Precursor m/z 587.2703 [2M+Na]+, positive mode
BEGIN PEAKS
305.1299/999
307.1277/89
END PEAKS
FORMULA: C14H22N2O2S
INSTRUMENT: Bruker timsTOF Pro 2
COLLISION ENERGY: stepped 20/40/60 eV
CCS: 243.6
